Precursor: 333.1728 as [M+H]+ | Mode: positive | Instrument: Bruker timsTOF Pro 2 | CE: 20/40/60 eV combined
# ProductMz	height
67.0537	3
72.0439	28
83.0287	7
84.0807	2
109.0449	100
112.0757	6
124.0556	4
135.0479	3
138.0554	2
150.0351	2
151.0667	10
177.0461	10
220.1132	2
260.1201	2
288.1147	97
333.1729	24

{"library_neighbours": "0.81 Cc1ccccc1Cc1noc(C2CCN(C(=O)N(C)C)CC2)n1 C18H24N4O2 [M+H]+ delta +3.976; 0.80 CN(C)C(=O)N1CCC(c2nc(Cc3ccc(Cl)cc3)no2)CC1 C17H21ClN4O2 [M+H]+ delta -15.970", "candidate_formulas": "C16H28O5S (-0.7 ppm), C14H22F2N4O3 (-1.4 ppm), C17H21FN4O2 (+2.0 ppm), C14H25FN4O2S (-8.1 ppm), C15H29N2O2PS (-9.7 ppm); 40 CHNOPSFCl formulas within 10 ppm", "formula": "C17H21FN4O2", "neutral_losses": "C2H7N (dimethylamine or ethylamine) to 288.1147", "groups": "urea, benzene ring, piperidine, aryl fluoride", "smiles": "CN(C)C(=O)N1CCC(c2nc(Cc3ccc(F)cc3)no2)CC1", "name": "4-{3-[(4-fluorophenyl)methyl]-1,2,4-oxadiazol-5-yl}-N,N-dimethylpiperidine-1-carboxamide"}
